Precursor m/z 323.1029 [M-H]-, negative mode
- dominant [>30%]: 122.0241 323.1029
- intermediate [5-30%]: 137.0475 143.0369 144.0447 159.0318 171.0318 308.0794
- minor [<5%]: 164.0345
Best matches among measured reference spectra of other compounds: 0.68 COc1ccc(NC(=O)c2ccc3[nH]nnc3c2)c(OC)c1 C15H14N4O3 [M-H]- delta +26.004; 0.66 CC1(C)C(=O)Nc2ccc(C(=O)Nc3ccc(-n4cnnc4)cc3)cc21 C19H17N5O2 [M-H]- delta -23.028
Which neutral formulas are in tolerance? C13H17ClN6O2 (+0.1 ppm), C18H16N2O4 (-2.6 ppm), C18H19ClF2O (+2.9 ppm), C9H18FN6O4P (-2.9 ppm); 32 CHNOPSFCl formulas within 5 ppm
State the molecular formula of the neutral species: C18H16N2O4
Which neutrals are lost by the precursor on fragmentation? CH3 (a methyl radical) to 308.0794
Structure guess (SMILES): COc1ccc(NC(=O)c2c[nH]c3ccccc3c2=O)c(OC)c1
MS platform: Orbitrap ID-X
Energy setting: stepped or merged NCE 20/45/60
